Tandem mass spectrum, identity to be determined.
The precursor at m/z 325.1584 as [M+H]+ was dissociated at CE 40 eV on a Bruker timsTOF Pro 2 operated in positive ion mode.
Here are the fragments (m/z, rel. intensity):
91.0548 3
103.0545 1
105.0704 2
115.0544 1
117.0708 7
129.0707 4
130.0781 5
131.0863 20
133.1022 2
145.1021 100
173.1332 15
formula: C16H24N2O3S
smiles: CC(C)c1ccc(C2(C(=O)NCCS(N)(=O)=O)CCC2)cc1
name: 1-[4-(propan-2-yl)phenyl]-N-(2-sulfamoylethyl)cyclobutane-1-carboxamide
